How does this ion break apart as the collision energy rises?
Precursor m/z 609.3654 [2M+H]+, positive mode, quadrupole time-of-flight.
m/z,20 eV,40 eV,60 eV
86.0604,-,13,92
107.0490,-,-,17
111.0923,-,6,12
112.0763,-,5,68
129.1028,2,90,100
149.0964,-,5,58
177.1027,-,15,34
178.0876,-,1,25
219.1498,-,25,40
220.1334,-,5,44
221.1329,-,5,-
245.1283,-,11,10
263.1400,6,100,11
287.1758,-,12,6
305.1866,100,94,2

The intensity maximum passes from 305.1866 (C17H25N2O3+) at low energy to 129.1028 (C6H13N2O+) at high energy.
{"formula": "C17H24N2O3", "smiles": "CC(C)Oc1cccc(CC(=O)N2CCNC(=O)CC2C)c1"}
